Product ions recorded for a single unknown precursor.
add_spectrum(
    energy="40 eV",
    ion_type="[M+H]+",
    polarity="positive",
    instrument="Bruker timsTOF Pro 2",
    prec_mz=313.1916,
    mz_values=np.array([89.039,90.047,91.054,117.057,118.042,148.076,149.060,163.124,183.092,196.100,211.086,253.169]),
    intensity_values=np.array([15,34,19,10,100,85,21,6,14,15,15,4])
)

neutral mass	312.1838
precursor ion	C19H25N2O2+
fragments	148.076 C9H10NO+; 118.042 C8H6O+; 90.047 C7H6+
diagnostic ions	91.054 = benzyl/tropylium
formula	C19H24N2O2
rdbe	9
groups	amide; methoxy; benzene ring; pyridine
smiles	COCc1ccc(C(=O)N(CC(C)(C)C)c2cccnc2)cc1
